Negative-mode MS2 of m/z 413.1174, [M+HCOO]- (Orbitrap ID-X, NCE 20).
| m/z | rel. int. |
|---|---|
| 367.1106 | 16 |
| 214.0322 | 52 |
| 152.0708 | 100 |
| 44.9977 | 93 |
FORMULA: C20H20N2O3S
FRAGMENTS: 367.1106 C20H19N2O3S-, 214.0322 C12H8NOS-
GROUPS: methoxy, urea, benzene ring, thiophene
SMILES: COc1cc(NC(=O)NCc2ccccc2-c2ccsc2)cc(OC)c1
